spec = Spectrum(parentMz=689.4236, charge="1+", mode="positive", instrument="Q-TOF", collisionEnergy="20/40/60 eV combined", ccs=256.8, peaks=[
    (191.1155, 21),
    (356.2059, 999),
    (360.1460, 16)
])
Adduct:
[2M+Na]+
Chemical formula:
C17H27N5O2
functional_groups:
amide; urea; pyrazole
Resolved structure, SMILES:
Cn1cc(CCCNC(=O)N2CCCN(C(=O)C3CC3)CC2)cn1
